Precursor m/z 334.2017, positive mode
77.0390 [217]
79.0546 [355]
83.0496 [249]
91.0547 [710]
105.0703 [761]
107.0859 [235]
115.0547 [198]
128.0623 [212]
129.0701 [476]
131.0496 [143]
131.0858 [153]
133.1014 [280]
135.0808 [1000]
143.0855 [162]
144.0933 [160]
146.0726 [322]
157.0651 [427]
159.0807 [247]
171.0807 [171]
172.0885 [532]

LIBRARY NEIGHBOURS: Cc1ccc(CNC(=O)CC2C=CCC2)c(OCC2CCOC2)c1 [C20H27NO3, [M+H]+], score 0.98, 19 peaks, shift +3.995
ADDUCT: [M+H]+
NEUTRAL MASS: 333.1940
CANDIDATE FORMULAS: C19H27NO4 (+1.2 ppm), C20H23N5 (-2.8 ppm), C14H28ClN5O2 (+3.8 ppm), C14H27F4NO3 (+5.2 ppm), C19H28ClN3 (-8.3 ppm); 21 CHNOPSFCl formulas within 10 ppm
FORMULA: C19H27NO4
SMILES: Cc1ccc(CNC(=O)C2CCOCC2)c(OCC2CCOC2)c1
INSTRUMENT: Bruker timsTOF Pro 2
COLLISION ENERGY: 60 eV
CCS: 179.3
